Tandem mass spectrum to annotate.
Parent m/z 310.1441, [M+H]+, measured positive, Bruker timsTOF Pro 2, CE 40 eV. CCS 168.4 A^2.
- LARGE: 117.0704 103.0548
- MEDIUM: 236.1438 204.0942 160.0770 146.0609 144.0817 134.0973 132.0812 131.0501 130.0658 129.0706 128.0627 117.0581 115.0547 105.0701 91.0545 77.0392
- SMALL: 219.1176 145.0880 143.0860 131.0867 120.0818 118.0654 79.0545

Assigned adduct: [M+H]+. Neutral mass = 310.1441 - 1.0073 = 309.1368 Da.
With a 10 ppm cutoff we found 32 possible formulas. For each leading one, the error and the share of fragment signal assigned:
C19H19NO3 +1.1 ppm, 99%
C13H20N5O2P +4.4 ppm, 99%
C12H16FN7O2 +6.1 ppm, 99%
Coverage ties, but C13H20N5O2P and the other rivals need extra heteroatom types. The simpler C19H19NO3 is right (+1.1 ppm; RDBE 11).
With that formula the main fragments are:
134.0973 C9H12N+, loss of C10H8O3
132.0812 C9H10N+, loss of C10H10O3
117.0704 C9H9+, loss of C10H11NO3
105.0701 C8H9+, loss of C11H11NO3
103.0548 C8H7+, loss of C11H13NO3
Parts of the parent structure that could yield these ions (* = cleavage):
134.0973 *NCC(*)(C)c1ccccc1
132.0812 *NCC(*)(C)c1ccccc1
117.0704 *CC(*)(C)c1ccccc1
105.0701 *C1Cc2ccccc21
Structure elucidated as CC(CNC(=O)C1Cc2ccccc21)(C(=O)O)c1ccccc1; its formula is C19H19NO3.
